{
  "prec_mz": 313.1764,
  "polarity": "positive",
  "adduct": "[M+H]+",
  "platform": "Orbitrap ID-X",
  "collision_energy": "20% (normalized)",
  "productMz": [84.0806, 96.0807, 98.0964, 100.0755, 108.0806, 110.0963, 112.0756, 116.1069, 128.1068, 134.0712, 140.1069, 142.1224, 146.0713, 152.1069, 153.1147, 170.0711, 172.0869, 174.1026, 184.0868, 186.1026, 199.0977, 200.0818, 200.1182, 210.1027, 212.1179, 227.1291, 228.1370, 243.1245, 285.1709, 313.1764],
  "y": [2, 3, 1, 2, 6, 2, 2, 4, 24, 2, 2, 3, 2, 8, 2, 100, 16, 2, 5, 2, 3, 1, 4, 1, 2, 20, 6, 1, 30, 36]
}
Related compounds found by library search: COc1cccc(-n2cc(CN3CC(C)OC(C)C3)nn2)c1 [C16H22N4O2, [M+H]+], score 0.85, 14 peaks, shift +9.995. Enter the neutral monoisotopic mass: 312.1699. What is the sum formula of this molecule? C16H20N6O. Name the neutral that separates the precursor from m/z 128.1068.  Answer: C9H7N5. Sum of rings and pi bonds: 10. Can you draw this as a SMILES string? n1c[nH]c2cc(-n3cc(CN4CC(C)OC(C)C4)nn3)ccc12.
